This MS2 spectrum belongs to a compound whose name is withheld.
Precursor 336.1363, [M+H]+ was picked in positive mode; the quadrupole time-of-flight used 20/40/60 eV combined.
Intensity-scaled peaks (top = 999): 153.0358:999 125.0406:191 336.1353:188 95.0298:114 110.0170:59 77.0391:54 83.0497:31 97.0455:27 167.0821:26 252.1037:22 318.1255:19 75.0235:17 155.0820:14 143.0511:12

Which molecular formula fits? C16H18FN3O4. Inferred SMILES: c1c(C(=O)NCC2CCOC2c2nc(C)no2)ccc(F)c1OC.
